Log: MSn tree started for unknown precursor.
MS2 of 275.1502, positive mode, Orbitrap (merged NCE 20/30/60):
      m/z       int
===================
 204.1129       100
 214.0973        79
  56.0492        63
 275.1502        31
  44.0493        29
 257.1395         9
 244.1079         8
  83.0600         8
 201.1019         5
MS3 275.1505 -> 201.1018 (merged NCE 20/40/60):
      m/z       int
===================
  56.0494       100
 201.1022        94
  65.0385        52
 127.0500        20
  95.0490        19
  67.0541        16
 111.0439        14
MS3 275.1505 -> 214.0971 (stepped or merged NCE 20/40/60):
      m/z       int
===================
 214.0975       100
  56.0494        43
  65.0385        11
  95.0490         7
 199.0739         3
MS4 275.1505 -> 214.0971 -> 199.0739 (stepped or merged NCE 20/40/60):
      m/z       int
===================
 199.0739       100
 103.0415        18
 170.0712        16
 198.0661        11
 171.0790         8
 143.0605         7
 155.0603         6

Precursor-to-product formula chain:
C14H19N4O2+ -(C2H7NO)-> C12H12N3O+ -(CH3)-> C11H9N3O+
ADDUCT	[M+H]+
FORMULA	C14H18N4O2
SMILES	c1(NC(=O)CNC)c(C)n(C)n(-c2ccccc2)c1=O
